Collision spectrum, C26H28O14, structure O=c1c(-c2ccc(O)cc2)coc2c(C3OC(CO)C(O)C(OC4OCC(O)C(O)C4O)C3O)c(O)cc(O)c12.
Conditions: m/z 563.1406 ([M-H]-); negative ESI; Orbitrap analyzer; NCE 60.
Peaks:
high (>30%): 283.060
mid (5-30%): 133.029 135.045 149.024 311.055
low (<5%): 239.070 293.045
